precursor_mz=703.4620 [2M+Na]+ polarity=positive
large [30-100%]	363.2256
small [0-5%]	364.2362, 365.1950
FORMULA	C18H32N2O4
FRAGMENTS	363.2256 C18H32N2NaO4+
INSTRUMENT	Bruker timsTOF Pro 2
COLLISION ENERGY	60 eV
CCS	264.0
